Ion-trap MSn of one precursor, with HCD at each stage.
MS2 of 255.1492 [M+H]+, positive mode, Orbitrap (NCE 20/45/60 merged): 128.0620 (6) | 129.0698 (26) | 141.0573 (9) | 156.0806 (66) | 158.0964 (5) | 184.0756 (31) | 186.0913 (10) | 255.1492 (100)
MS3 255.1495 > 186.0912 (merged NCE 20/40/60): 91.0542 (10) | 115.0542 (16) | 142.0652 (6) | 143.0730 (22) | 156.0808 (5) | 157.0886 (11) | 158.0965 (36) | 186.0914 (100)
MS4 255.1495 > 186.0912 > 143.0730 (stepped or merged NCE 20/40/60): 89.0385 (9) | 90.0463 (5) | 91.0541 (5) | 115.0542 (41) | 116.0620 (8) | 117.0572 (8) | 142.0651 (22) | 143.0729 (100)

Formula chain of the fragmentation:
C16H19N2O+ -(C4H7N)-> C12H12NO+ -(C2H3O)-> C10H9N+
formula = C16H18N2O
smiles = c1cc(C)cc2cc(C(=O)NCC3CC3)c(C)nc12
